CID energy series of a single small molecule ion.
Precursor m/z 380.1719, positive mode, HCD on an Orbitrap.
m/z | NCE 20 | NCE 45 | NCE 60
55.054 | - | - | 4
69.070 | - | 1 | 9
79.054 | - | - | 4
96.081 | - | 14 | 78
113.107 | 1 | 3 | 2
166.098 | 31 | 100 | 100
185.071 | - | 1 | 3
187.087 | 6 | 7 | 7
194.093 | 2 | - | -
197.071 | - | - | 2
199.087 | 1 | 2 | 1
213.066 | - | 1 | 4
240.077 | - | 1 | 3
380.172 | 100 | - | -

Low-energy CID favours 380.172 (C20H22N5O3+), whereas high-energy CID favours 166.098 (C8H12N3O+).
1. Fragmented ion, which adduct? [M+H]+
2. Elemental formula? C20H21N5O3
3. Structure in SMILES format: O=C(Cn1nc2n(c1=O)CCCCC2)Nc1cnccc1Oc1ccccc1
